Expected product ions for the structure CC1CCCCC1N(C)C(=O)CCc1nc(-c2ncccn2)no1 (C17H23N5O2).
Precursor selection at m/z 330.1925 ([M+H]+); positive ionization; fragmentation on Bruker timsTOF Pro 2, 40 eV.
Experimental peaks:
121.0513 = 100 = C5H5N4+, 175.0622 = 17 = C8H7N4O+, 203.0568 = 10 = C9H7N4O2+, 216.0882 = 6 = C10H10N5O+, 97.1014 = 6 = C7H13+,
114.0553 = 3, 79.0291 = 3 = C4H3N2+, 234.0978 = 2 = C10H12N5O2+, 157.0518 = 2 = C8H5N4+, 122.0352 = 2 = C5H4N3O+,
68.0497 = 2 = C4H6N+
